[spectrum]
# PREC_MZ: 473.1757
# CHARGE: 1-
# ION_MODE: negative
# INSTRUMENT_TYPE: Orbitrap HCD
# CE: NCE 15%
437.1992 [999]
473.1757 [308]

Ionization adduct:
[M+Cl]-
Formulas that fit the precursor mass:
C22H29F3N4S (-0.5 ppm), C24H27FN4O3 (-1.0 ppm), C17H33ClFN6O2P (-2.8 ppm), C19H36ClF4O2P (-3.3 ppm), C21H28F2N4O4 (-3.6 ppm); 69 CHNOPSFCl formulas within 5 ppm
Which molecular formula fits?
C24H27FN4O3
Determine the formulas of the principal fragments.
437.1992 C24H26FN4O3-
Unsaturation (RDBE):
13
Structural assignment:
O=C(CN1CCC2(CC1)NC(=O)N(Cc1ccc(F)cc1)C2=O)NCCc1ccccc1
